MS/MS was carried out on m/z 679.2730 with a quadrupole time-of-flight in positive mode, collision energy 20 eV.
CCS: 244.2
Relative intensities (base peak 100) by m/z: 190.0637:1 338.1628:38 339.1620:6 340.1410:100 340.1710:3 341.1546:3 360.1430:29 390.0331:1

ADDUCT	[2M+H]+
FORMULA	C17H17N5O3
SMILES	Cc1cc(C(N)=O)ccc1NC(=O)CCn1nc2ccccn2c1=O
